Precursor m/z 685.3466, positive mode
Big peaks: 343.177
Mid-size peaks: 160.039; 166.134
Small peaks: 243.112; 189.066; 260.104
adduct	[2M+H]+
neutral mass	342.1692
formula	C18H22N4O3
fragments	343.177 C18H23N4O3+; 166.134 C9H16N3+; 160.039 C9H6NO2+
smiles	c1(C)nc2c(C(=O)N3CCC(N4CCCNC4=O)CC3)cccc2o1
name	1-[1-(2-methyl-1,3-benzoxazole-4-carbonyl)piperidin-4-yl]-1,3-diazinan-2-one
instrument	Bruker timsTOF Pro 2
collision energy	20/40/60 eV combined
ccs	249.8
